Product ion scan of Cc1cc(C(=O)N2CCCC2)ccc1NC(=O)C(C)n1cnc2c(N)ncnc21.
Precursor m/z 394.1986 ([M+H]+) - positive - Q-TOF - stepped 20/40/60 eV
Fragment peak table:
98.060=2,106.065=3,119.036=2,134.061=41,136.063=16,145.051=10,160.076=8,162.078=100,190.073=14,231.149=5,323.125=76,394.199=66
